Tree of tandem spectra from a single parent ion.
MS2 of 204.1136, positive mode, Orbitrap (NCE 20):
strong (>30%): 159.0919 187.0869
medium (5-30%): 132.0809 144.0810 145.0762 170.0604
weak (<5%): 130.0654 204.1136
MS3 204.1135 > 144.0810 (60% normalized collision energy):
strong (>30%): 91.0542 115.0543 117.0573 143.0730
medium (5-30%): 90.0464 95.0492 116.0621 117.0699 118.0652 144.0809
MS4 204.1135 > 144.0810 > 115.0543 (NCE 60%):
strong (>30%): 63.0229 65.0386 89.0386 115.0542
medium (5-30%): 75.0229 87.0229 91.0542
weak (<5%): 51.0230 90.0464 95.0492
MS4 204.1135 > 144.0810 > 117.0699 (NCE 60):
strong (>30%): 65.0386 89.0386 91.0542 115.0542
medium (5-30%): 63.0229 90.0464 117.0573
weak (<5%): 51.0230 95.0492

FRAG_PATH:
C11H14N3O+ -(CH4N2O)-> C10H10N+ -(CH3N)-> C9H7+
C11H14N3O+ -(CH4N2O)-> C10H10N+ -(CHN)-> C9H9+
ADDUCT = [M+H]+
FORMULA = C11H13N3O
CLASS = Indoles and derivatives / Tryptamines and derivatives
SMILES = NC(=O)C(N)Cc1c[nH]c2ccccc12
NAME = L-Tryptophanamide
